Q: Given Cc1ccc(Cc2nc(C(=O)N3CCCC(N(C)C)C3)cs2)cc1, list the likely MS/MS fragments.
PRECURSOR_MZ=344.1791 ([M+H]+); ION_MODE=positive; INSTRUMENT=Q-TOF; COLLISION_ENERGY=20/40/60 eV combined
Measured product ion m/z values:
mz	Int.	Ion
84.0815	3	C5H10N+
105.0703	33	C8H9+
137.0430	2
147.0271	4
148.0354	16
173.0304	2	C10H7NS+
188.0536	3	C11H10NS+
216.0487	100	C12H10NOS+
245.0748	4	C13H13N2OS+
299.1214	78	C17H19N2OS+
344.1792	54	C19H26N3OS+
